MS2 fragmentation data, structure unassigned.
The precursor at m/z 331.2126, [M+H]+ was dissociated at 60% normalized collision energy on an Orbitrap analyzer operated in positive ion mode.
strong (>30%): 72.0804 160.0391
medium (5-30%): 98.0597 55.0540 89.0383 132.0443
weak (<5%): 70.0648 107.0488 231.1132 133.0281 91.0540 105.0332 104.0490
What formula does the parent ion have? C18H27N4O2+. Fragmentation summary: 160.0391 C9H6NO2+, 98.0597 C5H8NO+, 89.0383 C7H5+, 72.0804 C4H10N+, 55.0540 C4H7+. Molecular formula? C18H26N4O2. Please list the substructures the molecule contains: amide; tertiary amine; urea; benzene ring; piperazine; pyrrolidine. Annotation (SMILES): CN1CCN(C(=O)c2ccc(CNC(=O)N3CCCC3)cc2)CC1.
